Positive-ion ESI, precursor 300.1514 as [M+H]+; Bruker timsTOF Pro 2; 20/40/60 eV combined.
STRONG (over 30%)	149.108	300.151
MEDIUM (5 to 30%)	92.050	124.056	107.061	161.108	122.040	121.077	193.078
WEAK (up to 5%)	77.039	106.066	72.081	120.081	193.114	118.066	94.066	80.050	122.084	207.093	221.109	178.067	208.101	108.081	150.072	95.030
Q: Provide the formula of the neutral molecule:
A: C17H18FN3O
Q: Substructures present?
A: lactam, tertiary amine, benzene ring, pyridine, aryl fluoride
Q: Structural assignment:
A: CN(Cc1ccccn1)C1CCN(c2ccccc2F)C1=O
